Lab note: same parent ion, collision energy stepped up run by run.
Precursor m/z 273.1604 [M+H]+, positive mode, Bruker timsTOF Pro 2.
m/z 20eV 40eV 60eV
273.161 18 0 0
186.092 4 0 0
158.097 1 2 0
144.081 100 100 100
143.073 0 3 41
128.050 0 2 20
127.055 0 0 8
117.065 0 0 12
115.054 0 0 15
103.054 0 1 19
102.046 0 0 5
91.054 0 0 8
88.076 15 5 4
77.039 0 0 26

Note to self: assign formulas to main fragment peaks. 144.081 C10H10N+; 143.073 C10H9N+; 128.050 C9H6N+; 115.054 C9H7+; 88.076 C4H10NO+; 77.039 C6H5+. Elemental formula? C16H20N2O2. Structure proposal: c1ccc2c(c1)c(CCC(=O)N1CCOCC1)cn2C. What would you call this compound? 3-(1-methyl-1H-indol-3-yl)-1-(morpholin-4-yl)propan-1-one.
